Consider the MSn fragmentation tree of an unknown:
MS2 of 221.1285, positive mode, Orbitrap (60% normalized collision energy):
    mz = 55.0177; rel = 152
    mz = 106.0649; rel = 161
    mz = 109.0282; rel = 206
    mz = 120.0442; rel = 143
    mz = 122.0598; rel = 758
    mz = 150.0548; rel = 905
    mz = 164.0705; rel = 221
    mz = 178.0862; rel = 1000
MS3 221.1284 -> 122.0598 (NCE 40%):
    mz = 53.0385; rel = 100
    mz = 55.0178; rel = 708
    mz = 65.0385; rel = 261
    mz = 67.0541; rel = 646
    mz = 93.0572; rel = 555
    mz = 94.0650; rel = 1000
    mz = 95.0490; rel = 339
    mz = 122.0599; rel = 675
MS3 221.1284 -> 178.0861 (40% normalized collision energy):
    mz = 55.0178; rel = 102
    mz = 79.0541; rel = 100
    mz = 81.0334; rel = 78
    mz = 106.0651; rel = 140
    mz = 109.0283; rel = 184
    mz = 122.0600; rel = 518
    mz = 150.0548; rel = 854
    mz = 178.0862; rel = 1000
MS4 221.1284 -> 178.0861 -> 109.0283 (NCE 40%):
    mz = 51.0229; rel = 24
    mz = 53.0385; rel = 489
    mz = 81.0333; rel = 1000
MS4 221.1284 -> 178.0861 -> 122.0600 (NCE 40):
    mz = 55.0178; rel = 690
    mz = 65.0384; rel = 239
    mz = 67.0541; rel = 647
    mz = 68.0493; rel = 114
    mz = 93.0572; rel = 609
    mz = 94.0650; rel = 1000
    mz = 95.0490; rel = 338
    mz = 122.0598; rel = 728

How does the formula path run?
C12H17N2O2+ -(C5H9NO)-> C7H8NO+
C12H17N2O2+ -(C2H5N)-> C10H12NO2+ -(C4H7N)-> C6H5O2+
C12H17N2O2+ -(C2H5N)-> C10H12NO2+ -(C3H4O)-> C7H8NO+
adduct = [M+H]+
formula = C12H16N2O2
name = Eltoprazine
smiles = c1cc2c(c(N3CCNCC3)c1)OCCO2
